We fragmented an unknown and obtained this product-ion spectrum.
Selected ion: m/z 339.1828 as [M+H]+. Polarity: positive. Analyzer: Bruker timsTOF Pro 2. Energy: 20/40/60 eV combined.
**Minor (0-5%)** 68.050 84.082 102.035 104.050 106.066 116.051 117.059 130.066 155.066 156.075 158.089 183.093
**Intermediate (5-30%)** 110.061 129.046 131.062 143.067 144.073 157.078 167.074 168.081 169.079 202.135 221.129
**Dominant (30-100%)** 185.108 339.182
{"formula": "C19H22N4O2", "smiles": "Cc1noc(C)c1CC(=O)NC1CCCN(c2ccccc2C#N)C1", "name": "N-[1-(2-cyanophenyl)piperidin-3-yl]-2-(3,5-dimethyl-1,2-oxazol-4-yl)acetamide"}
